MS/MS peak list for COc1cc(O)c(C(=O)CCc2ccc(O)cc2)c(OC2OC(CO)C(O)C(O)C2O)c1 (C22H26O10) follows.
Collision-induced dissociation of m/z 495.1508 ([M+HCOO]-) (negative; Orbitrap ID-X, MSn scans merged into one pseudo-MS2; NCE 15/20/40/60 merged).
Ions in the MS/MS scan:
81.0345:5[C5H5O-] 119.0502:7[C8H7O-] 124.0166:6[C6H4O3-] 125.0244:9[C6H5O3-] 151.0037:6 152.0115:15 166.0270:10[C8H6O4-] 243.1016:17[C15H15O3-] 254.0573:5[C15H10O4-] 269.0807:5[C16H13O4-] 287.0908:100[C16H15O5-] 449.1432:23[C22H25O10-]
